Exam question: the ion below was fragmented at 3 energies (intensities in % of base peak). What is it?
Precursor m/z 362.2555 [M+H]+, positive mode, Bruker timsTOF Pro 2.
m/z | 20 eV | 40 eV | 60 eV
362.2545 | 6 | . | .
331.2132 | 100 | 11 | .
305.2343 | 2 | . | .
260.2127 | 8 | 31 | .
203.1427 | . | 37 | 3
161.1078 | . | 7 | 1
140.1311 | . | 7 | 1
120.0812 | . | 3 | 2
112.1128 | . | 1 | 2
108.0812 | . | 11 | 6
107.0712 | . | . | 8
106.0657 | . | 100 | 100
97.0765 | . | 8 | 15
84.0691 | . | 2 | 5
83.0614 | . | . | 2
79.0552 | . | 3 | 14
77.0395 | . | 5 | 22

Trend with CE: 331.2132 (C18H27N4O2+) dominant early, 106.0657 (C7H8N+) dominant late.
{"formula": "C19H31N5O2", "smiles": "CCC(C)C1CN(Cc2ccc(C)nc2)CCN1CC(=O)NC(=O)NC"}
